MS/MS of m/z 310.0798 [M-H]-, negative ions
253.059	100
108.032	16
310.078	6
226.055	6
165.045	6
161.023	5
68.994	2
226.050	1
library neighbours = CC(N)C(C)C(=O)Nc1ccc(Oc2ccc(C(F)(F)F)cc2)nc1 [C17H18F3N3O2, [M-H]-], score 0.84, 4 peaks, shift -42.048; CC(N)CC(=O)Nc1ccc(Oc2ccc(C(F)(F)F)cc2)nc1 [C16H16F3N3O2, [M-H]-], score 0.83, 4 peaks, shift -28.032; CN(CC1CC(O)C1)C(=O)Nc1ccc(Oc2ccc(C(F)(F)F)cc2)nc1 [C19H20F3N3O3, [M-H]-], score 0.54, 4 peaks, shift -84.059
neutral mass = 311.0882
candidate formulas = C14H12F3N3O2 (-3.5 ppm), C14H18ClN3OS (+3.7 ppm), C9H15F6N3S (-6.5 ppm), C10H14N7O3P (-8.0 ppm); 53 CHNOPSFCl formulas within 10 ppm
formula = C14H12F3N3O2
groups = urea, benzene ring, pyridine, trifluoromethyl
smiles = CNC(=O)Nc1ccc(Oc2ccc(C(F)(F)F)cc2)nc1
name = 3-methyl-1-{6-[4-(trifluoromethyl)phenoxy]pyridin-3-yl}urea
instrument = Bruker timsTOF Pro 2
collision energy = stepped 20/40/60 eV
ccs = 183.9
